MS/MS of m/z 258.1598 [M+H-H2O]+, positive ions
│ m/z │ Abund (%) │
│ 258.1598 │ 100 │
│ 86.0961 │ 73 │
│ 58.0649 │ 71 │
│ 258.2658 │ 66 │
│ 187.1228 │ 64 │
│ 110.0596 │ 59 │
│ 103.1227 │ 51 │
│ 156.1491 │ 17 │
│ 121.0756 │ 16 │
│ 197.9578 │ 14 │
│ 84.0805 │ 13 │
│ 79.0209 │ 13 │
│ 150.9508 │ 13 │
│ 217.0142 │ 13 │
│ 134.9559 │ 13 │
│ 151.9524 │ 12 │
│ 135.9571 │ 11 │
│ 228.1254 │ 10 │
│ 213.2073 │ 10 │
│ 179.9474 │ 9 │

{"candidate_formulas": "C15H21N3O2 (-1.0 ppm), C10H22ClN7 (+2.1 ppm), C10H21F4N3O (+3.7 ppm); 5 CHNOPSFCl formulas within 5 ppm", "formula": "C15H21N3O2", "fragments": "121.0756 C7H9N2+; 110.0596 C6H8NO+; 86.0961 C5H12N+; 84.0805 C5H10N+; 58.0649 C3H8N+", "groups": "amide; pyridine", "smiles": "C1(C(=O)N(C)CC(=O)Nc2cc(C)ccn2)CCCC1", "instrument": "Orbitrap ID-X", "collision_energy": "merged NCE 20/30/60"}
